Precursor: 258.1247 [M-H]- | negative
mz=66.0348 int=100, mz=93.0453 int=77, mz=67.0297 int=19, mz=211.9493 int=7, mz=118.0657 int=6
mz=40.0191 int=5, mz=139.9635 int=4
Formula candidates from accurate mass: C14H17N3O2 (-0.4 ppm), C6H19ClFN7O (-1.5 ppm), C11H18FN3O3 (-4.8 ppm); 8 CHNOPSFCl formulas within 5 ppm. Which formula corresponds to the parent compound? C14H17N3O2. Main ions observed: 118.0657 C8H8N-, 93.0453 C5H5N2-, 67.0297 C3H3N2-, 66.0348 C4H4N-, 40.0191 C2H2N-. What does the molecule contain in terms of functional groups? carboxylic acid; tertiary amine; benzene ring; pyrazole. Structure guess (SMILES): CN(CCn1cccn1)C(C(=O)O)c1ccccc1. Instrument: Orbitrap ID-X, MSn scans merged into one pseudo-MS2. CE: NCE 15/20/40/60 merged.
